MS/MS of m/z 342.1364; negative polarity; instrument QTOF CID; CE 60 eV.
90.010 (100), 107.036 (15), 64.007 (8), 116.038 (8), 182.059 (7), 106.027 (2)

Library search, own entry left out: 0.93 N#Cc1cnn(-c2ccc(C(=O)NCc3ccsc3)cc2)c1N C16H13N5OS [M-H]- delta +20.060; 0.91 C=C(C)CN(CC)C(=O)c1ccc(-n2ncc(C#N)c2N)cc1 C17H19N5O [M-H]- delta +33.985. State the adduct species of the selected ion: [M-H]-. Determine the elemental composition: C20H17N5O. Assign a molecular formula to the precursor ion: C20H16N5O-. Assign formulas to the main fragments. 107.036 C4H3N4-; 90.010 C4N3-; 64.007 C3N2-. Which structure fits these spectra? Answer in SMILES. N#Cc1cnn(-c2cccc(C(=O)N3CCCc4ccccc43)c2)c1N. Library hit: 5-amino-1-[3-(1,2,3,4-tetrahydroquinoline-1-carbonyl)phenyl]-1H-pyrazole-4-carbonitrile.
